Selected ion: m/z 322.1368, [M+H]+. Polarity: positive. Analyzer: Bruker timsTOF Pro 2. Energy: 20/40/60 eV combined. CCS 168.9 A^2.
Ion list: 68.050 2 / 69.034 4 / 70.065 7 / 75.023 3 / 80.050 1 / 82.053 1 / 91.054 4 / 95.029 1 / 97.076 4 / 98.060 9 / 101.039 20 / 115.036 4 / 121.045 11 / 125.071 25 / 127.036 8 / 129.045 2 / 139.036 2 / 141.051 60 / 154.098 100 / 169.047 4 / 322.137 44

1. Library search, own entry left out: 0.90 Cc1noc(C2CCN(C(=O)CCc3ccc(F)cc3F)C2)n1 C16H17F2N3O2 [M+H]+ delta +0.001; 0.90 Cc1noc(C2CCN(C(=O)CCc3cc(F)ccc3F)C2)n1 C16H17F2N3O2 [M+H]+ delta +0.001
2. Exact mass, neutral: 321.1289
3. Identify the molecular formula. C16H17F2N3O2
4. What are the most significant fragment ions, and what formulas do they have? 141.051 C8H7F2+; 127.036 C7H5F2+; 125.071 C6H9N2O+; 121.045 C8H6F+; 101.039 C8H5+; 98.060 C5H8NO+; 97.076 C5H9N2+; 70.065 C4H8N+
5. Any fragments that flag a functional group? 91.054 = benzyl/tropylium; 70.065 = pyrrolinium (proline/pyrrolidine immonium)
6. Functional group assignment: amide; benzene ring; pyrrolidine; aryl fluoride
7. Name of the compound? 3-(2,3-difluorophenyl)-1-[3-(3-methyl-1,2,4-oxadiazol-5-yl)pyrrolidin-1-yl]propan-1-one
8. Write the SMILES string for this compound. Cc1noc(C2CCN(C(=O)CCc3cccc(F)c3F)C2)n1
